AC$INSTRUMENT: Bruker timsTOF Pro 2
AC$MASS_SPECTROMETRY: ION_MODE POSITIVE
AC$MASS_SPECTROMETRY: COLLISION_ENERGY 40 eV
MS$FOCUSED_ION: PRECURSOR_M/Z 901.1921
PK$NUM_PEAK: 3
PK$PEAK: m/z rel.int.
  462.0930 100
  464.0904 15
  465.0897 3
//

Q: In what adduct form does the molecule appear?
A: [2M+Na]+
Q: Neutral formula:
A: C22H21N3O3S2
